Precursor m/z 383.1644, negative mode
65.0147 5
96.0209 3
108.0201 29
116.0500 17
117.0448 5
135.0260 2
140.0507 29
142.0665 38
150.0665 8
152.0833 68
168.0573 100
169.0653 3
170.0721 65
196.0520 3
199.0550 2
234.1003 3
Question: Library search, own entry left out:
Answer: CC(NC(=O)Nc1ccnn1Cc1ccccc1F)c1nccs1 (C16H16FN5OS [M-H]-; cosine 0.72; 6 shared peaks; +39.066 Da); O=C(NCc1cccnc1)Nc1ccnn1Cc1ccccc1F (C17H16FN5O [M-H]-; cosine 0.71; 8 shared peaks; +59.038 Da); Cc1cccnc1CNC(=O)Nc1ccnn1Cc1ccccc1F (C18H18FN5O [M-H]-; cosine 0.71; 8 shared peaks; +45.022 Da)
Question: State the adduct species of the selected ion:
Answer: [M-H]-
Question: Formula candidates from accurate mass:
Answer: C14H24F4N6S (-0.7 ppm), C10H23F2N10O2P (+1.5 ppm), C13H29ClN6O3S (+1.7 ppm), C19H21FN6O2 (+1.8 ppm), C18H35Cl2O2P (-9.1 ppm); 90 CHNOPSFCl formulas within 10 ppm
Question: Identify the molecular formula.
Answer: C19H21FN6O2
Question: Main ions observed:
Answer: 170.0721 C10H8N3-, 152.0833 C7H10N3O-, 142.0665 C10H8N-, 140.0507 C10H6N-, 108.0201 C4H2N3O-
Question: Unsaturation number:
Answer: 12
Question: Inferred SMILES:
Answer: c1(F)ccccc1Cn1nccc1NC(=O)Cn1nc2n(c1=O)CCCCC2
Question: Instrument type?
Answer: Bruker timsTOF Pro 2
Question: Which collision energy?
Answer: 60 eV
Question: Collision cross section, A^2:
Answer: 188.1
